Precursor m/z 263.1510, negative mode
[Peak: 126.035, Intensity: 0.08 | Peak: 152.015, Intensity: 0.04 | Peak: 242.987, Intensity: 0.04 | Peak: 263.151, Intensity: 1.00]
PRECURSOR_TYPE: [M-H]-. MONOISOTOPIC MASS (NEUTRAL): 264.1586. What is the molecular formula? C13H20N4O2. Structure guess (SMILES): CC(C)Cn1cc(NC(=O)C2CCNC(=O)C2)cn1. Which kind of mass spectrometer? Orbitrap ID-X. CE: 20% (normalized).
